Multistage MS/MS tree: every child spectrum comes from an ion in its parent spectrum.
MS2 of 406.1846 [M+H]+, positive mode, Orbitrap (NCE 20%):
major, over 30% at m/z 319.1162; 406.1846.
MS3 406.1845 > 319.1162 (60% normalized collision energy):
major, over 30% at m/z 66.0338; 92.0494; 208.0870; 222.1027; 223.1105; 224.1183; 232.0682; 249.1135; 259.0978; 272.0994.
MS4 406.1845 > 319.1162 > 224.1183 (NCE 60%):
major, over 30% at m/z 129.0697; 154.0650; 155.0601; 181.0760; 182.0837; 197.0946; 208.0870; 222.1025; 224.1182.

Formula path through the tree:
C20H23F3N5O+ -(C4H9NO)-> C16H14F3N4+
{"formula": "C20H22F3N5O", "smiles": "Cc1cc(N2CCN(CCO)CC2)n2nc(C(F)(F)F)c(-c3ccccc3)c2n1"}
